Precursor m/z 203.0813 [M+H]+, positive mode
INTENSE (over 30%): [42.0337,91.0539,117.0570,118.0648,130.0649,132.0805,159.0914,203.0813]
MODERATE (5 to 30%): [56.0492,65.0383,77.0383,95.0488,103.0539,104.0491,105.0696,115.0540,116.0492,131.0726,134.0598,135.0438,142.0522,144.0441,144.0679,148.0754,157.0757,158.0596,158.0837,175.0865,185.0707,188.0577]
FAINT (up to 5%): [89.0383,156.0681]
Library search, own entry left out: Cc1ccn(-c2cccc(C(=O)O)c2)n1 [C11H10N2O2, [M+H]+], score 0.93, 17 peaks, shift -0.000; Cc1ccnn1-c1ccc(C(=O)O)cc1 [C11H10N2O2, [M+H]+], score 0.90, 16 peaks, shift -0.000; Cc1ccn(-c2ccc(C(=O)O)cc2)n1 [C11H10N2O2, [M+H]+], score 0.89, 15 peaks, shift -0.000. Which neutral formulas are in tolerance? C11H10N2O2 (-1.0 ppm), C8H14ClF3 (+2.0 ppm), C6H11ClN6 (+3.2 ppm). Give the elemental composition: C11H10N2O2. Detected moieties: carboxylic acid, benzene ring, pyrazole. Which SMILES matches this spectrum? Cn1cc(-c2cccc(C(=O)O)c2)cn1. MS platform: Orbitrap ID-X. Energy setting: NCE 45.
